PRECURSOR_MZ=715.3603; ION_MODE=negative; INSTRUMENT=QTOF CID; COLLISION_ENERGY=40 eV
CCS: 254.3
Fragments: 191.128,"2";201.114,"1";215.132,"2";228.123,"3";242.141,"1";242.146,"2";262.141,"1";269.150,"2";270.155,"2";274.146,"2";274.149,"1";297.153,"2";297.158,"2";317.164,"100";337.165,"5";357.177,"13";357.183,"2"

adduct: [2M-H]-
neutral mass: 358.1841
formula: C14H21F3N8
precursor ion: C28H41F6N16-
fragments: 357.177 C14H20F3N8-; 317.164 C14H18FN8-
rdbe: 7
smiles: CC(C)c1nc(C2CCCCN2Cc2nnnn2CC(F)(F)F)n[nH]1
